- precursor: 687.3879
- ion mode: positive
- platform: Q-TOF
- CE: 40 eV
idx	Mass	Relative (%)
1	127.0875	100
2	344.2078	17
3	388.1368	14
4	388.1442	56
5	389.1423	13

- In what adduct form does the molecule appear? [2M+H]+
- Molecule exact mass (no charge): 343.1896
- Elemental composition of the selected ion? C38H51N6O6+
- Formula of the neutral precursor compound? C19H25N3O3
- Propose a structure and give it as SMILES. Cc1cc(CN(C)C(=O)NCC2(c3ccccc3)CCOCC2)no1
- Putative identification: 3-methyl-3-[(5-methyl-1,2-oxazol-3-yl)methyl]-1-[(4-phenyloxan-4-yl)methyl]urea
